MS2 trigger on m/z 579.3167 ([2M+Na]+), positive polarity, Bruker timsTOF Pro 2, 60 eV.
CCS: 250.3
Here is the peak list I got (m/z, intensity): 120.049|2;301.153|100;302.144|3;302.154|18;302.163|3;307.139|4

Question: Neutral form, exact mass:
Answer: 278.1630
Question: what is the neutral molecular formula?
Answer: C15H22N2O3
